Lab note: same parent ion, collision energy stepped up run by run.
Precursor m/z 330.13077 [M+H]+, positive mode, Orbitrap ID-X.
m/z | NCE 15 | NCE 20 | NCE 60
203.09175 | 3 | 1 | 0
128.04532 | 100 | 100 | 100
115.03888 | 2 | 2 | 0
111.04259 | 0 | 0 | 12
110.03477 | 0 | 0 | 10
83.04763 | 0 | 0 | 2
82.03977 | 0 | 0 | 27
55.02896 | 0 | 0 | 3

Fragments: 128.04532 C4H6N3O2+, 111.04259 C4H5N3O+, 82.03977 C3H4N3+
Formula: C13H19N3O7
Smiles: CC(C)C(=O)OCC1OC(n2ccc(NO)nc2=O)C(O)C1O
